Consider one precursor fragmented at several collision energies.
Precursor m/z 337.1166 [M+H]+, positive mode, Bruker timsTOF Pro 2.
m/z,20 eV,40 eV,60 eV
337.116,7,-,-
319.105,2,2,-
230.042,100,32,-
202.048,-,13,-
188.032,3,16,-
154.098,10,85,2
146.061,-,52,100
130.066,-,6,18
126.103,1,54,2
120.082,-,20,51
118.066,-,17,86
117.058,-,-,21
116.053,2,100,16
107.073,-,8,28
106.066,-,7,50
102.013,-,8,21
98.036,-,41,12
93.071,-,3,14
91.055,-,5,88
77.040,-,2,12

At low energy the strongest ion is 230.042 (C8H12N3OS2+), but at high energy 146.061 (C9H8NO+) outgrows it.
{"fragments": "230.042 C8H12N3OS2+, 202.048 C7H12N3S2+, 188.032 C6H10N3S2+, 146.061 C9H8NO+, 130.066 C9H8N+, 120.082 C8H10N+, 118.066 C8H8N+, 117.058 C8H7N+", "formula": "C15H20N4OS2", "smiles": "Cc1ccccc1NC(=O)CSc1nnc(NCC(C)C)s1"}
